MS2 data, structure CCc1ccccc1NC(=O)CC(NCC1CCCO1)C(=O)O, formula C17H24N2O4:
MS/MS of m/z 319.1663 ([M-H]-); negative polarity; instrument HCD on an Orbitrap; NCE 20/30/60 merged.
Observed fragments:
large [above 30% of base peak]:
156.0818 [C11H10N-]; 174.0924 [C11H12NO-]; 218.0820 [C12H12NO3-]; 319.1656 [C17H23N2O4-]
medium [5-30%]:
120.0817 [C8H10N-]; 126.0923 [C7H12NO-]; 156.0666 [C7H10NO3-]; 198.0768 [C9H12NO4-]; 259.1450 [C15H19N2O2-]; 301.1554 [C17H21N2O3-]
small [below 5%]:
41.0030 [C2HO-]; 146.0611 [C9H8NO-]
